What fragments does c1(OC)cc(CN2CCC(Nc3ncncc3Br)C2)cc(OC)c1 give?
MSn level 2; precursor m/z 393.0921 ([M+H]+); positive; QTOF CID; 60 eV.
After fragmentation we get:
77.039 <44>
78.047 <12>
79.055 <7>
91.055 <67>
108.057 <16>
121.065 <47>
151.076 <100>
CCS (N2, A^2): 186.0
